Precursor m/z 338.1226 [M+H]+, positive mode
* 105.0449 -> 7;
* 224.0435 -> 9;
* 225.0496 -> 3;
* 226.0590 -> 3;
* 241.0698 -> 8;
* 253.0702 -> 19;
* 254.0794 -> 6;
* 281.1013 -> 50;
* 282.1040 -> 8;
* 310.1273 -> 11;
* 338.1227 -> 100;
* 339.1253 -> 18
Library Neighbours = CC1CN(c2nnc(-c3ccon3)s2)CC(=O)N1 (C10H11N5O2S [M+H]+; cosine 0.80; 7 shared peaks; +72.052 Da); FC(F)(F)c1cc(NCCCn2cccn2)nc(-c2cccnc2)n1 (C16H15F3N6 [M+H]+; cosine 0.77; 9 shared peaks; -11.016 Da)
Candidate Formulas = C10H20FN7OS2 (-0.5 ppm), C15H14F3N5O (+0.8 ppm), C11H19F4NO6 (+1.4 ppm), C9H19ClF3N5O3 (+7.3 ppm), C10H21ClN7O2P (-8.8 ppm); 60 CHNOPSFCl formulas within 10 ppm
Formula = C15H14F3N5O
Fragments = 310.1273 C14H15F3N5+; 281.1013 C13H12F3N4+; 253.0702 C11H8F3N4+; 241.0698 C10H8F3N4+; 224.0435 C10H5F3N3+
Neutral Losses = CO (carbon monoxide) to 310.1273
Smiles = CC1CN(c2cc(C(F)(F)F)nc(-c3cccnc3)n2)CC(=O)N1
Name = 6-methyl-4-[2-(pyridin-3-yl)-6-(trifluoromethyl)pyrimidin-4-yl]piperazin-2-one
Instrument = Bruker timsTOF Pro 2
Collision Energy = stepped 20/40/60 eV
Ccs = 182.2
